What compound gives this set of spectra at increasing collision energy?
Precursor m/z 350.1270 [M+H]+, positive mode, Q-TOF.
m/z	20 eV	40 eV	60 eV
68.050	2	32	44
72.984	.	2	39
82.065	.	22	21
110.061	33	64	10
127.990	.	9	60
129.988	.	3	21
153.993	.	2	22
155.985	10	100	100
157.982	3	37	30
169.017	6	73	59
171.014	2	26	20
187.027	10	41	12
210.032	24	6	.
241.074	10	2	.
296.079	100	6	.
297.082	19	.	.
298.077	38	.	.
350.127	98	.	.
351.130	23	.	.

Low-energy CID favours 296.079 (C13H15ClN3O3+), whereas high-energy CID favours 155.985 (C6H3ClNO2+).
formula: C17H20ClN3O3
smiles: Cc1noc(C)c1CN(C)C(=O)c1cnc(OCC2CC2)c(Cl)c1
